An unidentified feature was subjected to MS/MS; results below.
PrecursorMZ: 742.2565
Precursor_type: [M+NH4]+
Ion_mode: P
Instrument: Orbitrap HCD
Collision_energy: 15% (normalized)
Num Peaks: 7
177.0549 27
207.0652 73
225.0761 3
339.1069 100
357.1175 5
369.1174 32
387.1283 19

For [M+NH4]+ the neutral molecule weighs 742.2565 - 18.0338 = 724.2227.
A 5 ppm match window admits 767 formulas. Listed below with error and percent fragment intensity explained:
C37H38ClF5O7 +0.1 ppm, 100%
C30H41FO19 +0.1 ppm, 100%
C34H36N4O14 -0.2 ppm, 100%
C33H40O18 +1.7 ppm, 100%
Candidate C33H40O18 preferred (+1.7 ppm, RDBE 14); candidates such as C30H41FO19 achieve the same coverage only with more heteroatom kinds.
Consistent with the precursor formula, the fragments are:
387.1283 C17H23O10+, loss of C16H21NO8
369.1174 C17H21O9+, loss of C16H23NO9
357.1175 C16H21O9+, loss of C17H23NO9
339.1069 C16H19O8+, loss of C17H25NO10
207.0652 C11H11O4+, loss of C22H33NO14
177.0549 C10H9O3+, loss of C23H35NO15; feruloyl acylium
Give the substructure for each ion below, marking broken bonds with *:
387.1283 *OCC1OC(OC(=O)C=Cc2cc(OC)c(O)c(OC)c2)C(O*)C(O)C1O
207.0652 *C(=O)C=Cc1cc(OC)c(O)c(OC)c1
177.0549 *C(=O)C=Cc1ccc(O)c(OC)c1
Structural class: Hydroxycinnamic acids and derivatives
Output: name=1-Sinapoyl-2-feruloylgentiobiose; formula=C33H40O18; smiles=COc1cc(C=CC(=O)OC2C(OC(=O)C=Cc3cc(OC)c(O)c(OC)c3)OC(COC3OC(CO)C(O)C(O)C3O)C(O)C2O)ccc1O
